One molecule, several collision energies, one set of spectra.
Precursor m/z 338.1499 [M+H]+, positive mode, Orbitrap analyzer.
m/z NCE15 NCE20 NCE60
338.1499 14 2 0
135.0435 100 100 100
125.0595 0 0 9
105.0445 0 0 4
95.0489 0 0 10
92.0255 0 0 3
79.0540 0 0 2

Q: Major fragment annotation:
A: 135.0435 C8H7O2+
Q: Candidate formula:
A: C19H19N3O3
Q: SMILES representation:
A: COc1ccc(C(=O)Nc2nnc(Cc3ccc(C)cc3C)o2)cc1
